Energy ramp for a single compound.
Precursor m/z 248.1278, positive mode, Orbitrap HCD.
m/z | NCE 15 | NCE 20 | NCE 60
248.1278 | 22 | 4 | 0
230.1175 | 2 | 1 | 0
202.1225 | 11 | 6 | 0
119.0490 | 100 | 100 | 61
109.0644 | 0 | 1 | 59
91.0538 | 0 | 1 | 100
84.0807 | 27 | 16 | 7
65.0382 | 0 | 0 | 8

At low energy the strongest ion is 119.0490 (C8H7O+), but at high energy 91.0538 (C7H7+) outgrows it.
Which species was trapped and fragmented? [M+H]+. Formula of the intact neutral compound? C14H17NO3. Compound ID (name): 1-(3-METHYLBENZOYL)PIPERIDINE-2-CARBOXYLIC ACID. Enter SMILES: Cc1cccc(C(=O)N2CCCCC2C(=O)O)c1.
